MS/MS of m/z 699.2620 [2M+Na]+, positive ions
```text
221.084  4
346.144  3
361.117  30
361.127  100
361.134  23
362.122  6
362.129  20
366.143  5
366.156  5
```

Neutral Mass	338.1379
Formula	C18H18N4O3
Smiles	CC(C(=O)Nc1cnc2c(c1)c(=O)n(C)c(=O)n2C)c1ccccc1
Instrument	Bruker timsTOF Pro 2
Collision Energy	40 eV
Ccs	244.8
